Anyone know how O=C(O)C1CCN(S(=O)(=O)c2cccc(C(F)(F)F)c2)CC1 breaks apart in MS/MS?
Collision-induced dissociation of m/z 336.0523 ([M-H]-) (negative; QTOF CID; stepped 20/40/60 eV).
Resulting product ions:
63.963 21 O2S-
145.027 556 C7H4F3-
160.038 173
161.022 44
208.990 648 C7H4F3O2S-
224.000 243 C7H5F3NO2S-
292.064 795 C12H13F3NO2S-
336.053 999 C13H13F3NO4S-
CCS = 172.3
